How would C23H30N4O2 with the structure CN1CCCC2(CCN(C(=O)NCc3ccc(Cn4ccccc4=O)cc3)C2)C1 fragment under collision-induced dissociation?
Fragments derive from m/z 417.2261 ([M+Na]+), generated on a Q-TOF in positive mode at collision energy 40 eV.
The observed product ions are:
417.2279 85
339.1896 29
283.1269 29
282.1274 3
282.1222 11
266.1664 2
263.1207 4
263.0795 100
176.0711 10
162.1154 12
149.0823 4
146.0832 4
93.0578 13
80.0499 2
